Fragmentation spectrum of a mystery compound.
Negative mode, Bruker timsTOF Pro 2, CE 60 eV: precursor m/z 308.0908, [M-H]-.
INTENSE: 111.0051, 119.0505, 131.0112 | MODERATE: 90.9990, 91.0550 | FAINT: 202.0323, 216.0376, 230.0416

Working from [M-H]-: M = 308.0908 + 1.0073 = 309.0981 Da.
Tolerance 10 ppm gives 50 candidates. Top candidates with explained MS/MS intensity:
C9H14F3N7S -0.9 ppm, 100%
C16H14F3NO2 +1.3 ppm, 99%
C14H19N3OS2 +3.6 ppm, 100%
Tie-break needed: C16H14F3NO2 = C9H14F3N7S on fragment coverage. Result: C16H14F3NO2 (+1.3 ppm, RDBE 9).
Sub-formulas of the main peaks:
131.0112 C6H2F3-, loss of C10H11NO2
119.0505 C8H7O-, loss of C8H6F3NO
111.0051 C6HF2-, loss of C10H12FNO2
91.0550 C7H7-, loss of C9H6F3NO2
90.9990 C6F-, loss of C10H13F2NO2
Each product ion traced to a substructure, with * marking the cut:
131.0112 *c1ccc(F)c(F)c1F
119.0505 *C(C)c1cccc(O)c1
These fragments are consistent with 2,3,4-trifluoro-N-[1-(3-hydroxyphenyl)ethyl]-N-methylbenzamide, C16H14F3NO2 (CC(c1cccc(O)c1)N(C)C(=O)c1ccc(F)c(F)c1F).
